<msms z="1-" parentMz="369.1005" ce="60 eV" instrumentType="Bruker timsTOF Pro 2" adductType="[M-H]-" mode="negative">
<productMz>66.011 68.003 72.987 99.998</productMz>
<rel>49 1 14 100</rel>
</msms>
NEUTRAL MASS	370.1075
PRECURSOR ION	C16H16F3N4OS-
FRAGMENTS	99.998 C2H2N3S-
FORMULA	C16H17F3N4OS
RDBE	9
GROUPS	urea, benzene ring, trifluoromethyl
SMILES	O=C(NCC1(c2cccc(C(F)(F)F)c2)CCCC1)Nc1nncs1
